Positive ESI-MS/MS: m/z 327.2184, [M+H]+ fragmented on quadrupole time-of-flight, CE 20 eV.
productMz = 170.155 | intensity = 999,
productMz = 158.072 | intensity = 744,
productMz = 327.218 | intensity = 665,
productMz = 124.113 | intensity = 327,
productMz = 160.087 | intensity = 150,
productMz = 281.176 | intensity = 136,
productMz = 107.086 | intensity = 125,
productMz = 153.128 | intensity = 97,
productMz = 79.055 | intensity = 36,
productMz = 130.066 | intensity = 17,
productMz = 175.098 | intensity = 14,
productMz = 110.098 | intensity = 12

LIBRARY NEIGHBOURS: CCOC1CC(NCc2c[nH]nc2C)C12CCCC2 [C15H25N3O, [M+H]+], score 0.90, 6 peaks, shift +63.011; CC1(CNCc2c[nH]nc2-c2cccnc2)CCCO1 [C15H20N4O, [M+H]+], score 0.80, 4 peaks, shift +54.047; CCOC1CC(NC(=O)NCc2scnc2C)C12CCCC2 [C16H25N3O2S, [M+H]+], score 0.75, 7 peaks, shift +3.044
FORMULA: C19H26N4O
SMILES: CCOC1CC(NCc2c[nH]nc2-c2cccnc2)C12CCCC2
